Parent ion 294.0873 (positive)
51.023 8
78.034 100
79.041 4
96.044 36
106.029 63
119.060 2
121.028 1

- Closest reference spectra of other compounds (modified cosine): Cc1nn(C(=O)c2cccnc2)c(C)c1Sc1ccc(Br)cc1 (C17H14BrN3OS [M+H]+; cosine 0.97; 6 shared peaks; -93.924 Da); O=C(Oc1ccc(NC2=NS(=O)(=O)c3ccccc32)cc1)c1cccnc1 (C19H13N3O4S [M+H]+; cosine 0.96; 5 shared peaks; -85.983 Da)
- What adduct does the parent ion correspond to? [M+H]+
- Determine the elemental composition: C16H11N3O3
- What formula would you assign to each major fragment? 106.029 C6H4NO+, 79.041 C5H5N+, 78.034 C5H4N+
- Structure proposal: N(=Cc1coc2ccccc2c1=O)NC(=O)c1cccnc1
- Identify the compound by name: STAT5 Inhibitor
- Instrument: Orbitrap ID-X
- Collision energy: NCE 60%
